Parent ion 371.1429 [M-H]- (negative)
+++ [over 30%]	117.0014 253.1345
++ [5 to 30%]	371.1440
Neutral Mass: 372.1508
Formula: C20H24N2O3S
Smiles: C1CCN(C(=O)NC2CCS(=O)(=O)C2)C1Cc1cccc2ccccc12
Instrument: Bruker timsTOF Pro 2
Collision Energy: 20 eV
Ccs: 192.0
